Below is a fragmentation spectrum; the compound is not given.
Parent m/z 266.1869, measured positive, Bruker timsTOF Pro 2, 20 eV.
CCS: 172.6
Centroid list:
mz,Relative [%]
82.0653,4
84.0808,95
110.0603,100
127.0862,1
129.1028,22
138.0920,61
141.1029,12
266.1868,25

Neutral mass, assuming [M+H]+: 266.1869 - 1.0073 = 265.1796 Da.
Filtering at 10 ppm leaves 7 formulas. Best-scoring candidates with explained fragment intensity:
C11H24FN3O3 -2.1 ppm, 40%
C14H23N3O2 +2.2 ppm, 100%
C7H20FN9O +8.1 ppm, 66%
Most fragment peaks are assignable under C14H23N3O2, so it is kept (+2.2 ppm, RDBE 5).
Reading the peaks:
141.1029 C7H13N2O+, loss of C7H11NO
138.0920 C8H12NO+, loss of C6H12N2O
129.1028 C6H13N2O+, loss of C8H11NO
110.0603 C6H8NO+, loss of C8H16N2O
84.0808 C5H10N+, loss of C9H14N2O2; tetrahydropyridinium (piperidine type)
Putative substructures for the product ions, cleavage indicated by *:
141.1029 *CNC(=O)C1CCCCN1
138.0920 *Cc1c(CC)noc1CC
129.1028 *NC(=O)C1CCCCN1
110.0603 *C(=O)C1CCCCN1
Pretty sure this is CCc1noc(CC)c1CNC(=O)C1CCCCN1 - formula checks out as C14H23N3O2.
